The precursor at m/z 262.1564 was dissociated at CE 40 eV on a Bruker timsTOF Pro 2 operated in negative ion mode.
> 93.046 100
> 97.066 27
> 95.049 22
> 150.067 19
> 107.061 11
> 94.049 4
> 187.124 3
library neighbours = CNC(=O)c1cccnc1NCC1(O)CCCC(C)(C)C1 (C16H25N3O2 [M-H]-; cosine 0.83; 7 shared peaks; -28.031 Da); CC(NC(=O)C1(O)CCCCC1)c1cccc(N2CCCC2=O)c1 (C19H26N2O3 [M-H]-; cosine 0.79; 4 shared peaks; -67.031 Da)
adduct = [M-H]-
candidate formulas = C14H21N3O2 (+1.1 ppm), C9H22ClN7 (+4.4 ppm), C12H26NO3P (-5.1 ppm), C7H18FN9O (+7.0 ppm); 7 CHNOPSFCl formulas within 10 ppm
formula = C14H21N3O2
fragments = 187.124 C12H15N2-; 150.067 C7H8N3O-; 107.061 C6H7N2-; 97.066 C6H9O-; 95.049 C6H7O-; 93.046 C5H5N2-
smiles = OC1(CNc2ncccc2C(=O)NC)CCCCC1
